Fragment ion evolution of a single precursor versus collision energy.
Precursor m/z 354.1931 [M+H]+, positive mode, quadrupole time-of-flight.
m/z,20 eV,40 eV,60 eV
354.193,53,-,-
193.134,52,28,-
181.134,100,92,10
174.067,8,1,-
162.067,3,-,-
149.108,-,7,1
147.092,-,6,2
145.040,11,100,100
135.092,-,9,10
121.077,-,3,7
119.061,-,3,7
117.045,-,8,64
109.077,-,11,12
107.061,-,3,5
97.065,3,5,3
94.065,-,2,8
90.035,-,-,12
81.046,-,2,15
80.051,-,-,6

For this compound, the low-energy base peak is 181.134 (C10H17N2O+) and the high-energy base peak is 145.040 (C8H5N2O+).
1. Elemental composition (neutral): C19H23N5O2
2. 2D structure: CCn1nccc1C1OCCCC1CNC(=O)c1cc2cccnc2[nH]1
3. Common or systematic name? N-{[(2R,3S)-2-(1-ethyl-1H-pyrazol-5-yl)oxan-3-yl]methyl}-1H-pyrrolo[2,3-b]pyridine-2-carboxamide
